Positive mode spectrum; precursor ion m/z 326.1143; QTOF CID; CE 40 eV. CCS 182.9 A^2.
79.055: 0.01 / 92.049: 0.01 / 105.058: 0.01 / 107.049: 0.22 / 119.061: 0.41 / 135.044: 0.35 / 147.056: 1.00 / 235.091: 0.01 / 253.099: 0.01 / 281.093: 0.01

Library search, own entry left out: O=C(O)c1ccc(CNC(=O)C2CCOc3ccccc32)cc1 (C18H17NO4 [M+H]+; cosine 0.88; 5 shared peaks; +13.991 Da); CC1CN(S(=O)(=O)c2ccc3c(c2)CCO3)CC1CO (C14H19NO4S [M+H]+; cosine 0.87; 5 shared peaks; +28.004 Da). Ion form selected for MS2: [M+H]+. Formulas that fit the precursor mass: C17H15N3O4 (+2.4 ppm), C20H14F3N (-2.5 ppm), C8H18F3N3O7 (-8.2 ppm); 56 CHNOPSFCl formulas within 10 ppm. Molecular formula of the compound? C17H15N3O4. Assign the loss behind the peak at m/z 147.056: C9H9NO3. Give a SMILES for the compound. O=C(Cn1c(=O)[nH]c2ccccc21)NCc1ccc(C(=O)O)cc1. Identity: 4-{[2-(2-oxo-2,3-dihydro-1H-1,3-benzodiazol-1-yl)acetamido]methyl}benzoic acid.
